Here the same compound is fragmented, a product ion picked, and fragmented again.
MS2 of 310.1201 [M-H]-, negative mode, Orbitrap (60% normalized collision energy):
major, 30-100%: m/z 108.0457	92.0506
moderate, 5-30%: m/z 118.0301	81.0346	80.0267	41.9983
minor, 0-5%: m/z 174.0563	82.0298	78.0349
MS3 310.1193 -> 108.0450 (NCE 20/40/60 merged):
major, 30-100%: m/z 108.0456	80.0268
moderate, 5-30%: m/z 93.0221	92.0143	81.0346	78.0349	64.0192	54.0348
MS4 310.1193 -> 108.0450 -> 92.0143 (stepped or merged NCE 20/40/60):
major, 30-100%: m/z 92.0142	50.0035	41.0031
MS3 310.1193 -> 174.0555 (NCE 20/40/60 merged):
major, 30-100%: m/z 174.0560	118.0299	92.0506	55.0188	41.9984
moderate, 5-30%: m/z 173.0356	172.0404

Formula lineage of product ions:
C17H16N3O3- -(C11H10N2O2)-> C6H6NO- -(CH4)-> C5H2NO-
C17H16N3O3- -(C7H8N2O)-> C10H8NO2-
Which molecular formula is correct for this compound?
C17H17N3O3
Suggested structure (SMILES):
Cn1c(C(=O)Nc2ccc(C(=O)NC3CC3)cc2)cccc1=O
